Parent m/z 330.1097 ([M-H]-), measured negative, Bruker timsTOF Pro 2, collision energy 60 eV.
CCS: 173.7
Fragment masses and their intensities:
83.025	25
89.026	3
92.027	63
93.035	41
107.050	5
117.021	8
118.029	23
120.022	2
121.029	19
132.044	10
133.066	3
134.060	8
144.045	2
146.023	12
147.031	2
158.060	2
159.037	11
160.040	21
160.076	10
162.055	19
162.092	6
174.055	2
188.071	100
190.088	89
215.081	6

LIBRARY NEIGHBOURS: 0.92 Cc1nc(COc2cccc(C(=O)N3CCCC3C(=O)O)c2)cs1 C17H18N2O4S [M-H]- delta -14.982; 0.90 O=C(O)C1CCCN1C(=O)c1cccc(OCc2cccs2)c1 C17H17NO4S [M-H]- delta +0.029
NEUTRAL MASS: 331.1168
FORMULA: C16H17N3O5
SMILES: Cc1nc(COc2cccc(C(=O)N3CCCC3C(=O)O)c2)no1
